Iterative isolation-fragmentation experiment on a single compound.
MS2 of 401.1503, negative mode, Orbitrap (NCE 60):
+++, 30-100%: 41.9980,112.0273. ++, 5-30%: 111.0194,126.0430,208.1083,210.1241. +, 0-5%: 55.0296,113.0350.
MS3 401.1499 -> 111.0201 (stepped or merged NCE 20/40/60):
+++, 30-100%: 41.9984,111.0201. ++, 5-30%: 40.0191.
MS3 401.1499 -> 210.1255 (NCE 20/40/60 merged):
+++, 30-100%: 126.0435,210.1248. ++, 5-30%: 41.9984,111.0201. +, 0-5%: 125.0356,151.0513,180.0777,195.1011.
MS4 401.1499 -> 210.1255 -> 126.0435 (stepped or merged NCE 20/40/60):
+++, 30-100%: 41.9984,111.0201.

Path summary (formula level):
C19H22ClN6O2- -(C15H19ClN4)-> C4H3N2O2-
C19H22ClN6O2- -(C9H6ClN3)-> C10H16N3O2- -(C5H10N)-> C5H6N2O2-
1. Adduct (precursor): [M-H]-
2. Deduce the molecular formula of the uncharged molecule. C19H23ClN6O2
3. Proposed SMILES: Cn1c(CN2CCC(C3(C)NC(=O)NC3=O)CC2)nnc1-c1ccc(Cl)cc1
